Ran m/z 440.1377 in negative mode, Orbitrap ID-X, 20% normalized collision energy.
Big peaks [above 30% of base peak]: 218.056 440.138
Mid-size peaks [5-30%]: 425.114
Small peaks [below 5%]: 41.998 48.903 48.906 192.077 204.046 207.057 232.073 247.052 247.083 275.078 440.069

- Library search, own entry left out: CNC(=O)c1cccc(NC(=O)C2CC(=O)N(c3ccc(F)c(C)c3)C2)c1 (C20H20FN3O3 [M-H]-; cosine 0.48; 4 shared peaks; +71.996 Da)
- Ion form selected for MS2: [M-H]-
- What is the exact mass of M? 441.1448
- Possible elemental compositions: C21H20FN5O5 (+0.3 ppm), C20H26F2N3O2PS (-0.4 ppm), C18H26F3NO6S (+3.8 ppm), C20H25ClFN3O5 (-3.9 ppm); 107 CHNOPSFCl formulas within 5 ppm
- Deduce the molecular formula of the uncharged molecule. C21H20FN5O5
- What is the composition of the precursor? C21H19FN5O5-
- Does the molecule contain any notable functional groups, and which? amide, imide, methoxy, urea, benzene ring, imidazole, aryl fluoride
- Inferred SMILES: c1cc(F)ccc1C1(C)NC(=O)N(CC(=O)Nc2nc3cc(OC)c(OC)cc3[nH]2)C1=O
